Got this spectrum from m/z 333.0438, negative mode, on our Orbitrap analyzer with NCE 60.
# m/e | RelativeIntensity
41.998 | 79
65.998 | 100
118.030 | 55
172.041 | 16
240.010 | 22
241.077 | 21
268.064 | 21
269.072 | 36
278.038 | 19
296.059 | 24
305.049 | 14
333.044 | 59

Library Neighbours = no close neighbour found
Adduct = [M-H]-
Formula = C19H11ClN2O2
Fragments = 269.072 C18H9N2O-; 240.010 C13H5ClN2O-; 41.998 CNO-
Diagnostic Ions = 41.998 = cyanate
Groups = nitrile, benzene ring, pyridine, aryl chloride
Smiles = Clc1ccccc1-c1c2c([nH]c(=O)c1C#N)-c1ccccc1OC2
